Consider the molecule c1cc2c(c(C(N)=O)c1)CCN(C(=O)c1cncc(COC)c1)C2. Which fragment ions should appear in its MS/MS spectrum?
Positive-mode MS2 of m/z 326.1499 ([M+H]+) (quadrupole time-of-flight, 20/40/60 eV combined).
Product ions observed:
strong (>30%): 326.1505 [C18H20N3O3+] 309.1237 [C18H17N2O3+] 120.0449 [C7H6NO+]
medium (5-30%): 294.1241 [C17H16N3O2+] 161.0604 152.0710 [C8H10NO2+] 150.0554 [C8H8NO2+] 122.0604 [C7H8NO+] 119.0499 [C8H7O+] 115.0548 [C9H7+] 92.0501 [C6H6N+] 91.0546 [C7H7+]
CCS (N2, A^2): 178.6
